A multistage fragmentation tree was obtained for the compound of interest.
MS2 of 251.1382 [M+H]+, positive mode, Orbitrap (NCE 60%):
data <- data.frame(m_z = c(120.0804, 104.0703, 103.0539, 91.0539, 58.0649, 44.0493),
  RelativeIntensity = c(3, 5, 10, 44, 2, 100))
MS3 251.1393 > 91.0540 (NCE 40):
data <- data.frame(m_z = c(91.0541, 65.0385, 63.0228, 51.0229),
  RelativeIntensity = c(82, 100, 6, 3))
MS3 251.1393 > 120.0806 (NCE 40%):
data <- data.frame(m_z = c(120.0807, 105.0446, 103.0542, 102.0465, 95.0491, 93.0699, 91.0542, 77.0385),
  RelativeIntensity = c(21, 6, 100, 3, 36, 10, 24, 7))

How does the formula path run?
C13H19N2O3+ -(C6H12N2O3)-> C7H7+
C13H19N2O3+ -(C5H9NO3)-> C8H10N+
What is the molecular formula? C13H18N2O3. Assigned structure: COC(=O)C(C)NC(=O)C(CN)c1ccccc1.
